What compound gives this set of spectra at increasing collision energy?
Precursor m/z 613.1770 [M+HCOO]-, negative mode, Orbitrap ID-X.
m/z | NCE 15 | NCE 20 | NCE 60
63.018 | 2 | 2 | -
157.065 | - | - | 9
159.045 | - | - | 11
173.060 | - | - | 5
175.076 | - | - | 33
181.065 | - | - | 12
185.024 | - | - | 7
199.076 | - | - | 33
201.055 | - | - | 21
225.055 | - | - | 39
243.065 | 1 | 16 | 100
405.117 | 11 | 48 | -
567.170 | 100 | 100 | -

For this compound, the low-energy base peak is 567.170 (C26H31O14-) and the high-energy base peak is 243.065 (C14H11O4-).
Question: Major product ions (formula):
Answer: 567.170 C26H31O14-, 405.117 C20H21O9-, 243.065 C14H11O4-, 225.055 C14H9O3-, 201.055 C12H9O3-, 199.076 C13H11O2-, 181.065 C13H9O-, 159.045 C10H7O2-
Question: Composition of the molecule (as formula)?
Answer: C26H32O14
Question: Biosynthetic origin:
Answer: Shikimates and Phenylpropanoids / Stilbenoids
Question: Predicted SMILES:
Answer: OCC1OC(Oc2cc(O)cc(C=Cc3ccc(OC4OC(CO)C(O)C(O)C4O)cc3O)c2)C(O)C(O)C1O
Question: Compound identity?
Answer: Mulberroside A
Question: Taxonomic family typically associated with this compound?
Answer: Moraceae
